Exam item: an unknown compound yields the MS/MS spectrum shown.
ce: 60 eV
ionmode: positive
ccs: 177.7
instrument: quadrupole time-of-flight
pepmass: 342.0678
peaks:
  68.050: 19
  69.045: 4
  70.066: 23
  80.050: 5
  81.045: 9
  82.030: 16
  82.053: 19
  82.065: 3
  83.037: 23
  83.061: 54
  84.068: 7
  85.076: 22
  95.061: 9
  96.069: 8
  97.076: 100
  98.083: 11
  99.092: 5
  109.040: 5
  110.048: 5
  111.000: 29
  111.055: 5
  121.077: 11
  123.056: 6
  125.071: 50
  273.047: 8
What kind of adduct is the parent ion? [M+H]+
Annotated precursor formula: C14H17ClN3O3S+
Determine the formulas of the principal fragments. 125.071 C6H9N2O+, 111.000 C6H4Cl+, 97.076 C5H9N2+, 85.076 C4H9N2+, 83.061 C4H7N2+, 83.037 C4H5NO+, 82.053 C4H6N2+, 70.066 C4H8N+
What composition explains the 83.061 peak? C4H7N2+
What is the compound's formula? C14H16ClN3O3S
From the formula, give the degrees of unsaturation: 8
Any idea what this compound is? 1-(3-chlorobenzenesulfonyl)-4-[(1,2-oxazol-3-yl)methyl]piperazine
Predicted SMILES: O=S(=O)(c1cccc(Cl)c1)N1CCN(Cc2ccon2)CC1
